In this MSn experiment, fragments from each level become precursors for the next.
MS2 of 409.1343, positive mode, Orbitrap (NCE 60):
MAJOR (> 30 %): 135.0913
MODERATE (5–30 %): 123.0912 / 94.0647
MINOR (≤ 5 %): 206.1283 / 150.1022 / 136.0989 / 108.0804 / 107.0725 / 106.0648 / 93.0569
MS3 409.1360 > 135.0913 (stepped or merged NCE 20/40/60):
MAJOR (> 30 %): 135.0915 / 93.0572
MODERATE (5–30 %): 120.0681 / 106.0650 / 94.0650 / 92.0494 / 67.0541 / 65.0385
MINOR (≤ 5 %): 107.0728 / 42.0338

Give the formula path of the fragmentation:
C18H25N4O3S2+ -(C10H14N2O3S2)-> C8H11N2+
Adduct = [M+H]+
Formula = C18H24N4O3S2
Smiles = CN(C)c1ccc(CNC(=O)C2CCN(S(=O)(=O)c3cccs3)CC2)cn1
